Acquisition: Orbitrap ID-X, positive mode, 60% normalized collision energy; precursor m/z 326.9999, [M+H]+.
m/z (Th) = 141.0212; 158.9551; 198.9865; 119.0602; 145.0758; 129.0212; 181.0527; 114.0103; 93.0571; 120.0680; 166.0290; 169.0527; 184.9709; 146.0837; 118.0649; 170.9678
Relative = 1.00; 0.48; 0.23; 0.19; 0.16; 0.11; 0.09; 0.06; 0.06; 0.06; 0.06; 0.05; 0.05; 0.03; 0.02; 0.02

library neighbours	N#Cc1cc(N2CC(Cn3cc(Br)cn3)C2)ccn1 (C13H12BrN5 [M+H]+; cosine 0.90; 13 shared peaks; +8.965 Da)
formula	C12H12BrClN4
fragments	198.9865 C7H8BrN2+; 158.9551 C4H4BrN2+; 141.0212 C6H6ClN2+
smiles	Clc1cnccc1N1CC(Cn2cc(Br)cn2)C1
